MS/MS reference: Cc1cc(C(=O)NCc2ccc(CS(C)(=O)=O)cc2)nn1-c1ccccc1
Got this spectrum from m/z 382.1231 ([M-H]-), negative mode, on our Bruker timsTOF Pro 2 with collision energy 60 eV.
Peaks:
{"mzs": [116.051, 78.986, 63.963], "intensities": [100, 11, 8], "annotation": ["C8H6N-", "CH3O2S-", "O2S-"]}
